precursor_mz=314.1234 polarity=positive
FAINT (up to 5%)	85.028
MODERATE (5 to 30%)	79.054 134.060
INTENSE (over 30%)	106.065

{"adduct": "[M+H]+", "candidate_formulas": "C14H19NO7 (-0.1 ppm), C9H20ClN5O5 (+2.6 ppm), C15H23NO2S2 (-2.9 ppm), C15H20FNO3S (+4.3 ppm), C13H22F3NS2 (+4.9 ppm); 21 CHNOPSFCl formulas within 5 ppm", "formula": "C14H19NO7", "fragments": "134.060 C8H8NO+; 106.065 C7H8N+; 79.054 C6H7+", "class": "Lipids and lipid-like molecules > Fatty Acyls > Fatty acyl glycosides", "groups": "amide, alcohol, glycoside, benzene ring", "smiles": "NC(=O)C(OC1OC(CO)C(O)C(O)C1O)c1ccccc1", "name": "(2R)-2-phenyl-2-[(2S,3R,4S,5S,6R)-3,4,5-trihydroxy-6-(hydroxymethyl)oxan-2-yl]oxyacetamide", "instrument": "Orbitrap ID-X", "collision_energy": "60% (normalized)"}
